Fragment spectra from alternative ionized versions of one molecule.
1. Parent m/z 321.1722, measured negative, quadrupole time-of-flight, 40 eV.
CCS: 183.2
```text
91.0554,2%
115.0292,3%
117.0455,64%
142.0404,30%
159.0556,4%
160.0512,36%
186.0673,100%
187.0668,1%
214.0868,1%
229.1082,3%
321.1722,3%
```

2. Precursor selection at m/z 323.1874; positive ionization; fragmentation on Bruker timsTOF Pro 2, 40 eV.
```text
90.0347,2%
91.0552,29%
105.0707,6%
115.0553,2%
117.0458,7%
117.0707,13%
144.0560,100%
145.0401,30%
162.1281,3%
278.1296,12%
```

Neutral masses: 322.1795 from 321.1722 as [M-H]-, 322.1801 from 323.1874 as [M+H]+.
{"formula": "C19H22N4O", "fragments": "from the [M-H]- precursor, 186.0673 C10H8N3O-, 160.0512 C8H6N3O-, 159.0556 C9H7N2O-, 142.0404 C8H4N3-, 117.0455 C7H5N2-", "smiles": "CN(C)CC(Cc1ccccc1)NC(=O)c1cccc2cn[nH]c12", "name": "N-[1-(dimethylamino)-3-phenylpropan-2-yl]-1H-indazole-7-carboxamide"}
